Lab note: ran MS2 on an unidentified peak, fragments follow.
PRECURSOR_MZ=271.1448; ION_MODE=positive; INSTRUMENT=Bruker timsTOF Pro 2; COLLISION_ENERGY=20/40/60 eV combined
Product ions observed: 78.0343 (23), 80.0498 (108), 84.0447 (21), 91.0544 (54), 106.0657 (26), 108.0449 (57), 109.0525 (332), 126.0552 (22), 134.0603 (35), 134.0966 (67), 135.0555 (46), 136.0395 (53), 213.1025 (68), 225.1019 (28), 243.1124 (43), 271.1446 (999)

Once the [M+H]+ adduct is accounted for, M = 271.1448 - 1.0073 = 270.1375 Da.
Accurate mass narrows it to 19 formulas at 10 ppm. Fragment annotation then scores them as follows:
C13H19FN2O3 -1.7 ppm, 86%
C16H18N2O2 +2.6 ppm, 96%
C11H19ClN6 +5.7 ppm, 83%
C9H15FN8O +8.3 ppm, 92%
C13H22N2O2S -9.9 ppm, 86%
best_formula=C16H18N2O2 ppm_error=+2.6 rdbe=9
Identify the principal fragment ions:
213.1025 C13H13N2O+, loss of C3H6O
136.0395 C7H6NO2+, loss of C9H13N
134.0966 C9H12N+, loss of C7H7NO2
109.0525 C6H7NO+, loss of C10H12NO
108.0449 C6H6NO+, loss of C10H13NO
91.0544 C7H7+, loss of C9H12N2O2
80.0498 C5H6N+, loss of C11H13NO2
Conclusion: N-ethyl-1-methyl-N-(2-methylphenyl)-2-oxo-1,2-dihydropyridine-4-carboxamide, C16H18N2O2, CCN(C(=O)c1ccn(C)c(=O)c1)c1ccccc1C.
